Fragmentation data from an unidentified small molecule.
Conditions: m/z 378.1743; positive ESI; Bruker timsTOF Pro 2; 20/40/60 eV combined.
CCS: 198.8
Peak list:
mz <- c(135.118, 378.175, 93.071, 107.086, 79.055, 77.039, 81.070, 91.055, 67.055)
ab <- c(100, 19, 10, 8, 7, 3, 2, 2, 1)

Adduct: [M+H]+
Fragments: 135.118 C10H15+, 107.086 C8H11+, 93.071 C7H9+, 79.055 C6H7+
Formula: C20H27NO4S
Groups: amide; sulfone; benzene ring
Smiles: CC(Oc1ccc(S(C)(=O)=O)cc1)C(=O)NC12CC3CC(CC(C3)C1)C2
Name: N-(adamantan-1-yl)-2-(4-methanesulfonylphenoxy)propanamide
